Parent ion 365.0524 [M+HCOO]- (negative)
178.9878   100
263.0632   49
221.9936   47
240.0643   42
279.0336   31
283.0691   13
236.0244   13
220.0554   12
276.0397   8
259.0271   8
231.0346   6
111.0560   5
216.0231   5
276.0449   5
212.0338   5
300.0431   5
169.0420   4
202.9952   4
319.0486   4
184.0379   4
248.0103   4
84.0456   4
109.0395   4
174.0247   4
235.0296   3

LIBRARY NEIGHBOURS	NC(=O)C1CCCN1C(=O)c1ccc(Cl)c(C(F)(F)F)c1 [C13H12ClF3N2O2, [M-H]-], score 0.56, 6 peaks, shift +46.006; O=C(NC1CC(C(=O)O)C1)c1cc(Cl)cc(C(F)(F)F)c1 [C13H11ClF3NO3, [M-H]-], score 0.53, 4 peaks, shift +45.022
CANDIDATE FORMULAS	C13H12ClF3N2O2 (+0.8 ppm), C8H12F4N4O3S (-7.6 ppm), C14H15F3OS2 (+8.0 ppm), C8H19Cl2N4O3P (-9.3 ppm); 88 CHNOPSFCl formulas within 10 ppm
FORMULA	C13H12ClF3N2O2
FRAGMENTS	279.0336 C13H9ClFN2O2-, 263.0632 C13H9F2N2O2-, 240.0643 C12H9F3NO-, 221.9936 C8H4ClF3NO-, 178.9878 C7H3ClF3-
SMILES	FC(F)(F)c1cc(Cl)cc(C(=O)N2CCC(C(N)=O)C2)c1
INSTRUMENT	Bruker timsTOF Pro 2
COLLISION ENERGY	40 eV
CCS	177.0
